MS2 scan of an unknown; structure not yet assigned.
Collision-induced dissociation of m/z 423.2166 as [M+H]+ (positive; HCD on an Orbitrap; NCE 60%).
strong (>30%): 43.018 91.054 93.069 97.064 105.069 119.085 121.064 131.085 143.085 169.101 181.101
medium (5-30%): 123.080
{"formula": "C23H31FO6", "name": "Fludrocortisone acetate", "smiles": "CC(=O)OCC(=O)C1(O)CCC2C3CCC4=CC(=O)CCC4(C)C3(F)C(O)CC21C"}
